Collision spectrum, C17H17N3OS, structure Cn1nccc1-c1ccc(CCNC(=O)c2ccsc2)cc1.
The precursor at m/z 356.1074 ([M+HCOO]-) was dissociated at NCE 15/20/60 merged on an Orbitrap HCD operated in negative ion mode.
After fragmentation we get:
30-100%:
44.9977
5-30%:
171.0920, 310.1019
0-5%:
156.0685
